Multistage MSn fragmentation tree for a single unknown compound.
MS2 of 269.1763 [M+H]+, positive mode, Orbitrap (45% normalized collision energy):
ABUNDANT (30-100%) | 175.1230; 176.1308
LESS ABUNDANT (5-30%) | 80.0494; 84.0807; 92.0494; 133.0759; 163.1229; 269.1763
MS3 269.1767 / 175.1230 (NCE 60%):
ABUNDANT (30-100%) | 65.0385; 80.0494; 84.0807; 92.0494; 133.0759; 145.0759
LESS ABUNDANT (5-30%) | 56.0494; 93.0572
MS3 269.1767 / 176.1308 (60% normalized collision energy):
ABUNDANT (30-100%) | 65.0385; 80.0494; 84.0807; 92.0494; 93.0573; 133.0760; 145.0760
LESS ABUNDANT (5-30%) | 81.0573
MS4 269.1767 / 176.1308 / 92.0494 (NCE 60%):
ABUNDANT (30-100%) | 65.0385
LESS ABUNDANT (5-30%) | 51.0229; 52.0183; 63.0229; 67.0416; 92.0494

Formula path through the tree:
C16H21N4+, minus C5H6N2 gives C11H15N2+
C16H21N4+, minus C5H5N2 gives C11H16N2+, minus C5H10N gives C6H6N+
So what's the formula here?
C16H20N4
Give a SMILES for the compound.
c1ccc(NCc2ccnc(N3CCCCC3)c2)nc1
